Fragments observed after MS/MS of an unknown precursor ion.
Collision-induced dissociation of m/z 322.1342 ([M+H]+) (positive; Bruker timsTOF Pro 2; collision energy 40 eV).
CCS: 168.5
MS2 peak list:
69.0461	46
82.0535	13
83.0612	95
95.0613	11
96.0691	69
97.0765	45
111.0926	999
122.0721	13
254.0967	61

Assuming [M+H]+, subtracting the adduct gives 322.1342 - 1.0073 = 321.1269 Da for the neutral.
Mass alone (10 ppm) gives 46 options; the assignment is C14H19N5O2S, error +3.0 ppm, RDBE 8.
My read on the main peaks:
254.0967 C11H16N3O2S+, loss of C3H4N2
111.0926 C6H11N2+, loss of C8H9N3O2S
97.0765 C5H9N2+, loss of C9H11N3O2S
96.0691 C5H8N2+, loss of C9H12N3O2S
83.0612 C4H7N2+, loss of C10H13N3O2S
69.0461 C3H5N2+, loss of C11H15N3O2S
It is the C14H19N5O2S compound drawn as c1cncc(S(=O)(=O)N2CCN(CC)C(c3ncc[nH]3)C2)c1.
